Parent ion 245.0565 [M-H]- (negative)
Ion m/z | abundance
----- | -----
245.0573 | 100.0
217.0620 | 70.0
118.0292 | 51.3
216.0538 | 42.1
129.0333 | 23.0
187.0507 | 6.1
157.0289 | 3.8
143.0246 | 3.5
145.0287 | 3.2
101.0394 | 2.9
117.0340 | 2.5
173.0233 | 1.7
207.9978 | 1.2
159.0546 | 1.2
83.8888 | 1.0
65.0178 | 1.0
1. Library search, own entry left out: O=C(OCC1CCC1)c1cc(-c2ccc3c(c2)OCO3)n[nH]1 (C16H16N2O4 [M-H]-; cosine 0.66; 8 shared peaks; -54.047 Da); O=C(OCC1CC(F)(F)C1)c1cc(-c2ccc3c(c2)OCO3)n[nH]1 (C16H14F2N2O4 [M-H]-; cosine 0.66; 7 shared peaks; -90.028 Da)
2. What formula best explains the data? C12H10N2O4
3. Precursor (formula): C12H9N2O4-
4. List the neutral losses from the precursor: CO (carbon monoxide) to 217.0620
5. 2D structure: COC(=O)c1cc(-c2ccc3c(c2)OCO3)[nH]n1
6. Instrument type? Bruker timsTOF Pro 2
7. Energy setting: stepped 20/40/60 eV
